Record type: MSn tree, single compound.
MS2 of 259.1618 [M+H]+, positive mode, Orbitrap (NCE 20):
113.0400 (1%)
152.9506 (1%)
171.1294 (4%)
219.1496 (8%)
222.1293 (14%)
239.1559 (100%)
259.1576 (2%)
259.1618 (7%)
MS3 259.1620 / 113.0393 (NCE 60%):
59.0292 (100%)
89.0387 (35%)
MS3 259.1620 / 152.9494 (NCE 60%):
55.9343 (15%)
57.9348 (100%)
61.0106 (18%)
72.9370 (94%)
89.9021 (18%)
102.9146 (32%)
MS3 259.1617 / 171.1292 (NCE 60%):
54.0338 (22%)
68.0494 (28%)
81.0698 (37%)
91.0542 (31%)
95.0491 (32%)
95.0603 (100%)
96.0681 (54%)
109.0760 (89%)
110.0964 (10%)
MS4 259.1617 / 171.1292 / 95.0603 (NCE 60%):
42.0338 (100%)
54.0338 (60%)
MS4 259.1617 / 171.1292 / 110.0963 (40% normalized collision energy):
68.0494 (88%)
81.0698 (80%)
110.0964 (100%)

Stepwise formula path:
C13H21F2N2O+, minus C7H15FN2 gives C6H6FO+
C13H21F2N2O+, minus C4H5FO gives C9H16FN2+, minus C4H9F gives C5H7N2+
C13H21F2N2O+, minus C4H5FO gives C9H16FN2+, minus C2H4FN gives C7H12N+
- Proposed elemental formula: C13H20F2N2O
- Structure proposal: CC(F)(F)C1(C(=O)N2CC3CCCC3(N)C2)CC1
